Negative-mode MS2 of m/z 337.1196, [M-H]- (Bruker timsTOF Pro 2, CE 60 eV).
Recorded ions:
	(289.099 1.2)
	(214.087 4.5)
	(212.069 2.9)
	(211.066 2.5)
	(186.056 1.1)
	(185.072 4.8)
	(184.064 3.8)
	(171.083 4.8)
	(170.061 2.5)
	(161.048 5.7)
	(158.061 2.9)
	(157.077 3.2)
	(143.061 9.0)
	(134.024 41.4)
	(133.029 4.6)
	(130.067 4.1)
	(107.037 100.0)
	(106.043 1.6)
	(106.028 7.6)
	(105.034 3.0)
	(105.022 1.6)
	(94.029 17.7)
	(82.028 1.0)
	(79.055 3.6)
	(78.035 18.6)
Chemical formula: C19H18N2O4. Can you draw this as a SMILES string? O=C(O)C1CC=CCC1C(=O)Nc1ccc(Oc2ccncc2)cc1.
